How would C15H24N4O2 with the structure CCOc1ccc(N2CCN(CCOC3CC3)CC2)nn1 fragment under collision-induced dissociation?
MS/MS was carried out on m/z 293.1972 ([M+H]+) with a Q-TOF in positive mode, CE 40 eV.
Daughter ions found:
msms:
  80.014: 43  # C4H2NO+
  97.040: 42  # C4H5N2O+
  136.052: 36  # C6H6N3O+
  138.067: 999  # C6H8N3O+
  164.082: 655  # C8H10N3O+
  166.098: 135  # C8H12N3O+
  192.114: 68  # C10H14N3O+
CCS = 172.9
